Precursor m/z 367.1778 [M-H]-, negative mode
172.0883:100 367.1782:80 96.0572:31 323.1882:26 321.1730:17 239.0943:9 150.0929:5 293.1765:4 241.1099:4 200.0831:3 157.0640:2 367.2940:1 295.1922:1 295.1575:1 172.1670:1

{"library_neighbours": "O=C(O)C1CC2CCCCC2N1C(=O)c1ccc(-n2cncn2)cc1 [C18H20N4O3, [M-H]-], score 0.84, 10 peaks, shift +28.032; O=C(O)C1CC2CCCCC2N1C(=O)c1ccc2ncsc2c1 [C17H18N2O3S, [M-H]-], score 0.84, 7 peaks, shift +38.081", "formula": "C20H24N4O3", "fragments": "323.1882 C19H23N4O-, 172.0883 C10H10N3-, 96.0572 C4H6N3-", "neutral_losses": "CO2 (carbon dioxide) to 323.1882", "groups": "carboxylic acid; amide; benzene ring; pyrrolidine", "smiles": "Cc1nc(C)n(-c2ccc(C(=O)N3C(C(=O)O)CC4CCCCC43)cc2)n1", "instrument": "Bruker timsTOF Pro 2", "collision_energy": "stepped 20/40/60 eV", "ccs": "196.3"}
